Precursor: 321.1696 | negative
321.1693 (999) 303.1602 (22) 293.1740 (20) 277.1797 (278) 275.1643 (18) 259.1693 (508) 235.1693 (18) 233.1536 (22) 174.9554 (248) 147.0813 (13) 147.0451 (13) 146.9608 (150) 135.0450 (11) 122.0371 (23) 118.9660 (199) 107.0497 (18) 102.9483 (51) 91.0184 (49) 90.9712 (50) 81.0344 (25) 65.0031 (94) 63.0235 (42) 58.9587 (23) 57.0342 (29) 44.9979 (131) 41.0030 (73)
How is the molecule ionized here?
[M-H]-
Chemical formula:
C18H26O5
Note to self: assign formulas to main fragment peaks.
277.1797 C17H25O3-; 259.1693 C17H23O2-
What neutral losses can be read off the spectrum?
CO2 (carbon dioxide) to 277.1797
Calculate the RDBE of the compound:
6
What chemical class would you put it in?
Macrolides and analogues
Enter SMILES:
CC1CCCC(O)CCCCCc2cc(O)cc(O)c2C(=O)O1
Structure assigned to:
Zeranol
Instrument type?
Orbitrap ID-X, MSn scans merged into one pseudo-MS2
Collision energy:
stepped or merged NCE 20/40/45/60
